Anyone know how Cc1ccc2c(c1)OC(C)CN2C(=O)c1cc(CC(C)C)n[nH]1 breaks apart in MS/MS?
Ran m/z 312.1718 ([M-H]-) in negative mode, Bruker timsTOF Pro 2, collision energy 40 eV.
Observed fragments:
121.0537	100	C7H7NO-
148.0410	6	C8H6NO2-
162.0926	59	C10H12NO-
179.1165	3
CCS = 184.6
